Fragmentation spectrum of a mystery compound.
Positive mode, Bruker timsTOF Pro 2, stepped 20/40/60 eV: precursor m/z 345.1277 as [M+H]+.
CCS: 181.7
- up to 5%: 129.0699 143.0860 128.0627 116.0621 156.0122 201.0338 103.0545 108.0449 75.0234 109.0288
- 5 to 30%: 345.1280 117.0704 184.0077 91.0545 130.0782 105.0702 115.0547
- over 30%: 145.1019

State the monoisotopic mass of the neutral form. 344.1195
Formula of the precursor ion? C18H21N2O3S+
Peak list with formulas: 184.0077 C7H6NO3S+; 145.1019 C11H13+; 130.0782 C10H10+; 117.0704 C9H9+; 91.0545 C7H7+
What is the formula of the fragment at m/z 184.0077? C7H6NO3S+
Loss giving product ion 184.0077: C11H15N
Do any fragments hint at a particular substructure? 91.0545 = benzyl/tropylium
So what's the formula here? C18H20N2O3S
Calculate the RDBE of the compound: 10
Substructure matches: amide, sulfonamide, benzene ring
What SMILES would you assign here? NS(=O)(=O)c1cccc(C(=O)NCC2CCCc3ccccc32)c1
